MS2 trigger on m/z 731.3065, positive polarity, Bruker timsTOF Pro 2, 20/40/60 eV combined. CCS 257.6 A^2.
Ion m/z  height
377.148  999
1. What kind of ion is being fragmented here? [2M+Na]+
2. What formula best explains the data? C20H22N2O4
3. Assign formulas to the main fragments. 377.148 C20H22N2NaO4+
